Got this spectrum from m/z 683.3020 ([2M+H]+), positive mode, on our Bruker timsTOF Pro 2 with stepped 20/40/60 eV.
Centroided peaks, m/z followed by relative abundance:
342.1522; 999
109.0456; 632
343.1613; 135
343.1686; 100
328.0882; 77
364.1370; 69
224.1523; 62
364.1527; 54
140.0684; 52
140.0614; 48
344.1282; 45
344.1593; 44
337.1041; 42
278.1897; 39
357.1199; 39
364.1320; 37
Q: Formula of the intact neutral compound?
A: C17H24FNO3S
Q: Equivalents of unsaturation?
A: 6
Q: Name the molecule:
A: N-(cyclohexylmethyl)-2-[(4-fluorophenyl)methanesulfonyl]propanamide
Q: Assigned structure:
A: CC(C(=O)NCC1CCCCC1)S(=O)(=O)Cc1ccc(F)cc1
